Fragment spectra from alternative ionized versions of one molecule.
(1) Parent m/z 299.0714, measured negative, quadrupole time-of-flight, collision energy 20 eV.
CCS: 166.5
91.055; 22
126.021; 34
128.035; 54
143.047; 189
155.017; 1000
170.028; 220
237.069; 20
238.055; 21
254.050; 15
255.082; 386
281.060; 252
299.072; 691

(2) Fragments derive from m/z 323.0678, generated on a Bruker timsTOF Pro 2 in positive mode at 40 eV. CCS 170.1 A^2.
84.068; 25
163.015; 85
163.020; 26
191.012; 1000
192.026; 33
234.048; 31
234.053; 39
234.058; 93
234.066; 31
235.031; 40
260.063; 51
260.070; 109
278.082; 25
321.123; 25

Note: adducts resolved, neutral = 300.0787 from 299.0714 as [M-H]-; 300.0786 from 323.0678 as [M+Na]+.
Elemental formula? C12H16N2O5S
Note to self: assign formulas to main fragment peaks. from the [M+Na]+ precursor, 191.012 C5H7N2O4S+
Suggested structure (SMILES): Cc1ccc(S(=O)(=O)NC(CCC(N)=O)C(=O)O)cc1
